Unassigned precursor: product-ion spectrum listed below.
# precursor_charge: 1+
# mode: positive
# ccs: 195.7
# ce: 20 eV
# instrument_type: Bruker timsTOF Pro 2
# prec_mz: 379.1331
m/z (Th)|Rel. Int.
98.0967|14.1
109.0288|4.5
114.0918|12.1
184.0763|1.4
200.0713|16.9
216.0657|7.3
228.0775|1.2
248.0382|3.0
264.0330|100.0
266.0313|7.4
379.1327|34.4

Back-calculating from [M+H]+, 379.1331 - 1.0073 yields a neutral mass of 378.1258 Da.
Formula: C18H22N2O5S, +2.3 ppm, RDBE 9 (one of 129 candidates at 10 ppm).
Explained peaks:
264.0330 C12H10NO4S+, loss of C6H13NO
200.0713 C12H10NO2+, loss of C6H13NO3S
114.0918 C6H12NO+, loss of C12H11NO4S
109.0288 C6H5O2+, loss of C12H18N2O3S
98.0967 C6H12N+, loss of C12H11NO5S
Structural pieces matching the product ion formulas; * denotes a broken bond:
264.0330 *S(=O)(=O)c1ccc(NC(=O)c2ccc(C)o2)cc1
200.0713 *c1ccc(NC(=O)c2ccc(C)o2)cc1
114.0918 *N1CC(C)OC(C)C1
109.0288 *C(=O)c1ccc(C)o1
Compound: Cc1ccc(C(=O)Nc2ccc(S(=O)(=O)N3CC(C)OC(C)C3)cc2)o1; Formula: C18H22N2O5S
